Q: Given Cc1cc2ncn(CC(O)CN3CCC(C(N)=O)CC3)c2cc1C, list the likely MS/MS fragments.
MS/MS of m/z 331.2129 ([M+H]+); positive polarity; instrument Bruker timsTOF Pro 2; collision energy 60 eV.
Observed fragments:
+++ (>30%): 96.0809 [C6H10N+],98.0601 [C5H8NO+],112.0760 [C6H10NO+],141.1027 [C7H13N2O+]
++ (5-30%): 69.0701 [C5H9+],84.0807 [C5H10N+],94.0652 [C6H8N+],185.1291 [C9H17N2O2+]
+ (<5%): 79.0544 [C6H7+],81.0575 [C5H7N+],120.0814 [C8H10N+],124.0758 [C7H10NO+],146.0844 [C9H10N2+],147.0920 [C9H11N2+],159.0924 [C10H11N2+],161.1075 [C10H13N2+]
Ion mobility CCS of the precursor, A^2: 175.3
